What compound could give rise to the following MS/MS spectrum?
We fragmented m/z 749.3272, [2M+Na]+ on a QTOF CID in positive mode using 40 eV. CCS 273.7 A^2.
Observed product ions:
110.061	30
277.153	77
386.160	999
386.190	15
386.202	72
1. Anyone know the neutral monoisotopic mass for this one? 363.1695
2. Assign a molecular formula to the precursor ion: C40H42N10NaO4+
3. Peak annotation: 386.160 C20H21N5NaO2+
4. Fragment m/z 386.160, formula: C20H21N5NaO2+
5. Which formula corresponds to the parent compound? C20H21N5O2
6. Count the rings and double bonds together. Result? 13
7. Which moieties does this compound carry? amide, benzene ring, pyridine, pyrrolidine, pyrazole
8. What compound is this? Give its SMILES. c1ccc(NC(=O)c2cnc3c(c2)c(C)nn3C)cc1C(=O)N1CCCC1
